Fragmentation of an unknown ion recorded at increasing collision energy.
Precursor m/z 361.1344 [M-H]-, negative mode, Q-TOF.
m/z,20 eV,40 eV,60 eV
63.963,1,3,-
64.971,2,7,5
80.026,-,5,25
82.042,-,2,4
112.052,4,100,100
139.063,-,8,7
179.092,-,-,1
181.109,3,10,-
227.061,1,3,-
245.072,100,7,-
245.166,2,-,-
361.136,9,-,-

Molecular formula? C17H22N4O3S
Give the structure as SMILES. COCc1nc2n(n1)CCCC2NS(=O)(=O)C1Cc2ccccc2C1
